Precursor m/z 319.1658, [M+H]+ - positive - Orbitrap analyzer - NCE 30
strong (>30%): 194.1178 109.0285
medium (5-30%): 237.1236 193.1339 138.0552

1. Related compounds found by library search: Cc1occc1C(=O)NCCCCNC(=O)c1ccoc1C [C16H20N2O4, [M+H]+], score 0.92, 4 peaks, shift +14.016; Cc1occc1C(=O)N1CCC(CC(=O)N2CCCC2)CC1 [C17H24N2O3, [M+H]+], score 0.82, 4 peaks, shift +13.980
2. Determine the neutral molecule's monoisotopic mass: 318.1580
3. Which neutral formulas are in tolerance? C17H28ClFS (+0.3 ppm), C17H22N2O4 (+1.8 ppm), C10H19F5N6 (-1.9 ppm); 17 CHNOPSFCl formulas within 5 ppm
4. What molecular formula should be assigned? C17H22N2O4
5. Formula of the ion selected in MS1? C17H23N2O4+
6. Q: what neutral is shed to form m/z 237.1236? C5H6O
7. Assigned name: N-{2,2-dimethyl-3-[(5-methyl-2-furoyl)amino]propyl}-5-methyl-2-furamide
8. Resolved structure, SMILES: Cc1ccc(C(=O)NCC(C)(C)CNC(=O)c2ccc(C)o2)o1
